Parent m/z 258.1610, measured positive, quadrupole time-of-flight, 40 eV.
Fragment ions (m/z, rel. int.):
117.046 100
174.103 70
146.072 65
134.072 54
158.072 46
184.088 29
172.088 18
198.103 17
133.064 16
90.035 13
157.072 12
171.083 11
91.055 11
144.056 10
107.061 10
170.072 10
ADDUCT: [M+H]+
FORMULA: C15H19N3O
RDBE: 8
SMILES: Cc1ccc(C#N)nc1N1CC(C)OC(C2CC2)C1
